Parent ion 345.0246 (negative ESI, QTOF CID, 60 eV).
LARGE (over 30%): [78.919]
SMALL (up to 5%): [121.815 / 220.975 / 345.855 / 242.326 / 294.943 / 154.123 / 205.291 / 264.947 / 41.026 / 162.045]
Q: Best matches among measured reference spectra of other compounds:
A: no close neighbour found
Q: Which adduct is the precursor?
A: [M-H]-
Q: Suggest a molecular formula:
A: C16H15BrN2O2
Q: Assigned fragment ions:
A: 78.919 Br-
Q: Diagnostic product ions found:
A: 78.919 = bromide
Q: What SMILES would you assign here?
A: Cc1ccccc1C(=O)NC(C(N)=O)c1cccc(Br)c1
